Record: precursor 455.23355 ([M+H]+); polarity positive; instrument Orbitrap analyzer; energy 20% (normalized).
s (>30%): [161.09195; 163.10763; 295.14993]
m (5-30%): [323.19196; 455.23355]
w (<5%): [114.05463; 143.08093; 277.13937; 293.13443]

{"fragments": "295.14993 C11H23N2O7+, 163.10763 C6H15N2O3+, 161.09195 C6H13N2O3+", "formula": "C17H34N4O10", "rdbe": "3", "name": "ribostamycin", "smiles": "NCC1OC(OC2C(N)CC(N)C(O)C2OC2OC(CO)C(O)C2O)C(N)C(O)C1O"}
